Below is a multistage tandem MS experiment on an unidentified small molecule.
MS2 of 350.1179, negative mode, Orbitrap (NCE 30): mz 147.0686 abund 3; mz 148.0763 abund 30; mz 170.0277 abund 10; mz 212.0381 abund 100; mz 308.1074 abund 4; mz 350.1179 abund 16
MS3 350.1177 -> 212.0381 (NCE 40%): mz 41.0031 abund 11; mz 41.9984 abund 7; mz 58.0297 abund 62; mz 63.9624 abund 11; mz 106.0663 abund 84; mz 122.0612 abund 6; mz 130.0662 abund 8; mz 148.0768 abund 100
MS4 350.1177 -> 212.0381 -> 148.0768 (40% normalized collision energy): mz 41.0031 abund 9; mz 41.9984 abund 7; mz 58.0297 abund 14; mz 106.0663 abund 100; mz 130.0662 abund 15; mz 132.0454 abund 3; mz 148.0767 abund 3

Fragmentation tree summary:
C16H20N3O4S- -(C7H10N2O)-> C9H10NO3S- -(O2S)-> C9H10NO-
1. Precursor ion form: [M-H]-
2. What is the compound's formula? C16H21N3O4S
3. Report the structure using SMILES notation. CC(=O)Nc1cc(S(=O)(=O)N2CCN(C3CC3)C(=O)C2)ccc1C
